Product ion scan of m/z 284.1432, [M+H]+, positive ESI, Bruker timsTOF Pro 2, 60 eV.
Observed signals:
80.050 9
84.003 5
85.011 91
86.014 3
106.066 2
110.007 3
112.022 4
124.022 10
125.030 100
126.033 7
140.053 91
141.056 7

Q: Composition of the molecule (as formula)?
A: C13H21N3O2S
Q: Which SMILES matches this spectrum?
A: O1CCC(NC(=O)NC(C)c2csc(CC)n2)CC1
